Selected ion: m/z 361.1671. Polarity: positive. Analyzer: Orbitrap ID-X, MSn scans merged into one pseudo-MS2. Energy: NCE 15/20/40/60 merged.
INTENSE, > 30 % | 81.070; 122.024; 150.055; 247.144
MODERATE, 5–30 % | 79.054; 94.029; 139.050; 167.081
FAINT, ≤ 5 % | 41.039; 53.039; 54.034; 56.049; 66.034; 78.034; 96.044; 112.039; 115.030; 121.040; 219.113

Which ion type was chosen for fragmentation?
[M+H]+
So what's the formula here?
C18H21FN4O3
Which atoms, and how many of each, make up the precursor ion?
C18H22FN4O3+
Structure, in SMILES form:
CCOc1ccc(C(=O)NC2CCC(Oc3ncc(F)cn3)CC2)cn1
